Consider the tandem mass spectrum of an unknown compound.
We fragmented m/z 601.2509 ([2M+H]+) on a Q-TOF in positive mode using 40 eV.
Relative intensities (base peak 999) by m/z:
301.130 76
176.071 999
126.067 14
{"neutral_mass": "300.1222", "precursor_ion": "C30H33N8O6+", "fragments": "301.130 C15H17N4O3+, 176.071 C10H10NO2+", "formula": "C15H16N4O3", "smiles": "CC(NC(=O)Cn1cccn1)c1ccc2c(c1)NC(=O)CO2"}
